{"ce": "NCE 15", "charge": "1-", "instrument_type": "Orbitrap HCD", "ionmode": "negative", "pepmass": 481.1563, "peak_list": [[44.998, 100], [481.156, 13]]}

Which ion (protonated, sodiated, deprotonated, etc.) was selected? [M+HCOO]-
Anyone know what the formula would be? C18H19F3N8O2
Output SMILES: c1c(N2CC3CN(c4ccc5nnc(C(F)(F)F)n5n4)CC3C2)n(C)c(=O)n(C)c1=O
